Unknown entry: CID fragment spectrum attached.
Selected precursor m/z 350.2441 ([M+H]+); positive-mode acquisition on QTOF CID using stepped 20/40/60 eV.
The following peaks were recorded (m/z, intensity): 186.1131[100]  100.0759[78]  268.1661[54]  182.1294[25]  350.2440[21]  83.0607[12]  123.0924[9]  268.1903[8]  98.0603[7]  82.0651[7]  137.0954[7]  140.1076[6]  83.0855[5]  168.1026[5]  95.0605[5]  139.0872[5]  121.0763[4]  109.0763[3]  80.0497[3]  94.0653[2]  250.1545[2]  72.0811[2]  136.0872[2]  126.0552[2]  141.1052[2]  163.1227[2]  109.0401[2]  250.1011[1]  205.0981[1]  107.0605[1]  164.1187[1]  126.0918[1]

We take [M+H]+, so the intact neutral weighs 350.2441 - 1.0073 = 349.2368 Da.
For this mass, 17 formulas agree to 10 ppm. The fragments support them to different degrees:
C19H31N3O3 +0.8 ppm, 96%
C12H31N9OS -1.2 ppm, 93%
C13H32N7O2P +3.8 ppm, 96%
Tie-break: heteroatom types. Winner C19H31N3O3 (+0.8 ppm, RDBE 6); runner-up C13H32N7O2P needs more element kinds.
Fragment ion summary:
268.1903 C15H26NO3+, loss of C4H6N2
268.1661 C13H22N3O3+, loss of C6H10
186.1131 C9H16NO3+, loss of C10H16N2
182.1294 C9H16N3O+, loss of C10H16O2
123.0924 C7H11N2+, loss of C12H21NO3
100.0759 C5H10NO+, loss of C14H22N2O2; methylene-morpholinium
83.0607 C4H7N2+, loss of C15H25NO3
Bond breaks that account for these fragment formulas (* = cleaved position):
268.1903 *C1(C)CN(C(=O)C(CC)OC2CCCCC2)CCO1
268.1661 *OC(CC)C(=O)N1CCOC(C)(c2cnn(C)c2)C1
186.1131 *OC(CC)C(=O)N1CCOC(*)(C)C1
182.1294 *N1CCOC(C)(c2cnn(C)c2)C1
Annotation: CCC(OC1CCCCC1)C(=O)N1CCOC(C)(c2cnn(C)c2)C1, C19H31N3O3
